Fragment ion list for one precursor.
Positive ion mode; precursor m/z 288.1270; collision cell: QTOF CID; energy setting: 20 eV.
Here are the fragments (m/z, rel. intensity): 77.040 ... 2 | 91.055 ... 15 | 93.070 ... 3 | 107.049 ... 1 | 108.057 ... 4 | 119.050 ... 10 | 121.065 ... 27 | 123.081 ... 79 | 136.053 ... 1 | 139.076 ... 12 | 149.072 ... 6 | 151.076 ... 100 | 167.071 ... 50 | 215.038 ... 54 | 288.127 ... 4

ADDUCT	[M+H]+
FORMULA	C13H21NO4S
SMILES	COc1cc(S(=O)(=O)NCC(C)C)c(OC)cc1C
